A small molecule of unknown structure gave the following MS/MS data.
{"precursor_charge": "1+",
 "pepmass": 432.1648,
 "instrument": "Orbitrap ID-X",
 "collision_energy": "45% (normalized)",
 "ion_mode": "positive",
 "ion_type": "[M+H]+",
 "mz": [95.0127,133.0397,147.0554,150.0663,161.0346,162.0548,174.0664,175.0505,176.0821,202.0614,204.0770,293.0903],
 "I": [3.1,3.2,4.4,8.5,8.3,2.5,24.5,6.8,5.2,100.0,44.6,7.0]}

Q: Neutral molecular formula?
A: C21H20F3N5O2
Q: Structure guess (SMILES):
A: Cn1cc(-n2cc(C(=O)N3CCN(c4cccc(C(F)(F)F)c4)CC3)ccc2=O)cn1
